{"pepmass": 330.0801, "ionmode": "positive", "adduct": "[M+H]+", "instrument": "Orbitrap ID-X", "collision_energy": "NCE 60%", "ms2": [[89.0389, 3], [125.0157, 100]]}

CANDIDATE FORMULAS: C10H15N7O2S2 (-0.1 ppm), C17H13ClFN3O (-0.9 ppm), C12H13ClF5N3 (+3.1 ppm); 32 CHNOPSFCl formulas within 5 ppm
FORMULA: C17H13ClFN3O
FRAGMENTS: 125.0157 C7H6Cl+
DIAGNOSTIC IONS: 125.0157 = chlorobenzyl
GROUPS: amide; benzene ring; pyrazole; aryl fluoride; aryl chloride
SMILES: O=C(Nc1ccn(Cc2ccc(Cl)cc2)n1)c1cccc(F)c1
